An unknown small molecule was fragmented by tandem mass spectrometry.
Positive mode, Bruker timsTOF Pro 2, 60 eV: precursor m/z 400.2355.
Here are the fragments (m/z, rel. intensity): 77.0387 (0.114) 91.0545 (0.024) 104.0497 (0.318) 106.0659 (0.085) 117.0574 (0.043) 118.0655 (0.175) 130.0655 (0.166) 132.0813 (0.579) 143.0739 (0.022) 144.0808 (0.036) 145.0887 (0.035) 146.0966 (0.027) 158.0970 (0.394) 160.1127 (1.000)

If [M+H]+ is correct, the neutral compound is 400.2355 - 1.0073 = 399.2282 Da.
Within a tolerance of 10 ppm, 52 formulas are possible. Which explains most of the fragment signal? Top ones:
C18H30FN5O4 +0.1 ppm, 100%
C21H29N5O3 +3.0 ppm, 98%
C19H26FN9 -3.2 ppm, 100%
C19H31F2N5S +3.5 ppm, 100%
In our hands C21H29N5O3 and C19H26FN9 covered the product ions equally; we went with C21H29N5O3 (+3.0 ppm, RDBE 10).
Sub-formulas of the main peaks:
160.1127 C11H14N+, loss of C10H16N4O3
158.0970 C11H12N+, loss of C10H18N4O3
132.0813 C9H10N+, loss of C12H20N4O3
130.0655 C9H8N+, loss of C12H22N4O3
118.0655 C8H8N+, loss of C13H22N4O3
104.0497 C7H6N+, loss of C14H24N4O3
77.0387 C6H5+, loss of C15H25N5O3; phenyl
Fragment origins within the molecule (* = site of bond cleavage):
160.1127 *C1CCCN(c2ccccc2)C1
158.0970 *C1CCCN(c2ccccc2)C1
77.0387 *c1ccccc1
Conclusion: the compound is CCOC(=O)c1cnn(C)c1NC(=O)CN(C)C1CCCN(c2ccccc2)C1, formula C21H29N5O3.
